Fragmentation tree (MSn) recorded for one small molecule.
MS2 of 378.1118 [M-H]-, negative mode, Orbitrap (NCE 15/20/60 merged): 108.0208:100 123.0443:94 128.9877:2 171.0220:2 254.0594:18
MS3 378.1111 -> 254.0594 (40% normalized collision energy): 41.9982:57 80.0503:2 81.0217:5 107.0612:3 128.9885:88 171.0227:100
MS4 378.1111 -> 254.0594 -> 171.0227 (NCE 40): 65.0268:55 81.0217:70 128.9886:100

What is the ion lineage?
C17H20N3O5S- -(C7H8O2)-> C10H12N3O3S- -(C4H5NO)-> C6H7N2O2S-
formula: C17H21N3O5S
smiles: COc1ccccc1OCCNS(=O)(=O)c1cc2n(c1)CCCNC2=O
